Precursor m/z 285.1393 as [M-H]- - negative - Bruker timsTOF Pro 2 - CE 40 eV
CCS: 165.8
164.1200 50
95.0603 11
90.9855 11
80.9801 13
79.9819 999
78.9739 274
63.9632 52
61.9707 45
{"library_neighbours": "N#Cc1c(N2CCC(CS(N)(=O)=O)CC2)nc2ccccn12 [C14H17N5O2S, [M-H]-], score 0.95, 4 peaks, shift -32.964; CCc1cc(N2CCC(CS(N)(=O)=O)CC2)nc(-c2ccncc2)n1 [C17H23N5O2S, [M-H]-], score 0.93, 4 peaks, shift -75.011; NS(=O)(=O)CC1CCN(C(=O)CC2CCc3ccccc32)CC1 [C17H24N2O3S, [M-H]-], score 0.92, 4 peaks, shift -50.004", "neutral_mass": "286.1463", "candidate_formulas": "C12H22N4O2S (+0.8 ppm), C9H23FN4O3S (-3.2 ppm), C7H23ClN8S (+3.8 ppm), C7H17F3N8O (-4.1 ppm), C12H19FN4O3 (+8.6 ppm); 20 CHNOPSFCl formulas within 10 ppm", "formula": "C12H22N4O2S", "fragments": "164.1200 C9H14N3-; 79.9819 H2NO2S-; 78.9739 HNO2S-; 63.9632 O2S-; 61.9707 NOS-", "groups": "tertiary amine, sulfonamide, piperidine, pyrazole", "smiles": "Cc1cc(C2CCCN(CCCS(N)(=O)=O)C2)n[nH]1", "name": "3-[3-(5-methyl-1H-pyrazol-3-yl)piperidin-1-yl]propane-1-sulfonamide"}
